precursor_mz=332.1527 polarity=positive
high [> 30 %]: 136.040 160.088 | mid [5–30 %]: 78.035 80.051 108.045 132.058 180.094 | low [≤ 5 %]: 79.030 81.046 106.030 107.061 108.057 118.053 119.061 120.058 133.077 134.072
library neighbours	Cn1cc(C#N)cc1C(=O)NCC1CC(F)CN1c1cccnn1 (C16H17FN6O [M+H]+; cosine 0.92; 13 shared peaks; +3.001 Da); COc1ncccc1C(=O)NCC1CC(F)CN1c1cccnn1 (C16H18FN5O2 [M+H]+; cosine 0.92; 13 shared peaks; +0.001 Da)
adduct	[M+H]+
formula	C16H18FN5O2
rdbe	10
smiles	Cn1cccc(C(=O)NCC2CC(F)CN2c2cccnn2)c1=O
instrument	Bruker timsTOF Pro 2
collision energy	60 eV
ccs	175.2
